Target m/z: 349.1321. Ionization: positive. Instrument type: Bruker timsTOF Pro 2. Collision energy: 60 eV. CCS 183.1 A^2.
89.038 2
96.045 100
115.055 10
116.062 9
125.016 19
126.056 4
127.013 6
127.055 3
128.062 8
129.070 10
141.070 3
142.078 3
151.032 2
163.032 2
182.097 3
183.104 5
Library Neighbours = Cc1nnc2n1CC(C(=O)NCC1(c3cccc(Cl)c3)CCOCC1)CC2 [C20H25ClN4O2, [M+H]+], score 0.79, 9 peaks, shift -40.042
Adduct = [M+H]+
Candidate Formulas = C18H21ClN2O3 (+2.2 ppm), C10H25ClN4O5S (+4.0 ppm), C11H15F3N8O2 (-6.3 ppm), C13H18F6N2O2 (-7.0 ppm); 90 CHNOPSFCl formulas within 10 ppm
Formula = C18H21ClN2O3
Diagnostic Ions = 125.016 = chlorobenzyl
Smiles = Cc1cc(COCC(=O)N2CCCCC2c2cccc(Cl)c2)no1
